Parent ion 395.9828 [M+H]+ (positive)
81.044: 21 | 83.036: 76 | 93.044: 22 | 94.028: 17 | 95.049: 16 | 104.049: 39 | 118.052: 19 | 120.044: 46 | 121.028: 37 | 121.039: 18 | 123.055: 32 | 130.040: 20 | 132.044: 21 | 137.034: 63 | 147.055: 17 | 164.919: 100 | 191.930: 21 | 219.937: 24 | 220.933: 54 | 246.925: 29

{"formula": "C14H10IN3O3", "smiles": "N#Cc1ccccc1OCC(=O)NN=Cc1ccc(I)o1", "name": "2-(2-cyanophenoxy)-N'-[(5-iodo-2-furyl)methylene]acetohydrazide", "instrument": "Orbitrap ID-X", "collision_energy": "60% (normalized)"}
